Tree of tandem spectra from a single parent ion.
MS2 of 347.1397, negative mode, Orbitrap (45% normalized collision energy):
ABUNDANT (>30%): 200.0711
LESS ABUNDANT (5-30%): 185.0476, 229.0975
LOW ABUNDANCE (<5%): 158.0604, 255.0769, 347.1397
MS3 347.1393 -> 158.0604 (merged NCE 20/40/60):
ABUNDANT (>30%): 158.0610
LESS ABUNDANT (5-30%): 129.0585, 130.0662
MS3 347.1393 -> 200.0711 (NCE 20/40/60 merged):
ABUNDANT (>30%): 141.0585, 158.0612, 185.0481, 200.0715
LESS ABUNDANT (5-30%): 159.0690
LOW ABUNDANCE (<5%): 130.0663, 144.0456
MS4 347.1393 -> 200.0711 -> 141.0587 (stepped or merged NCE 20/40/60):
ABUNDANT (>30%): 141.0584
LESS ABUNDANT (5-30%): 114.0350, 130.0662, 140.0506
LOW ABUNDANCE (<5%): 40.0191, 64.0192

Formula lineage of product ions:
C21H19N2O3- -(C11H11NO2)-> C10H8NO-
C21H19N2O3- -(C9H9NO)-> C12H10NO2- -(C2H3O2)-> C10H7N-
- Adduct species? [M-H]-
- Formula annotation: C21H20N2O3
- In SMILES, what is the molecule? COC(=O)c1ccc2[nH]c3c(c2c1)CCN(C(=O)Cc1ccccc1)C3
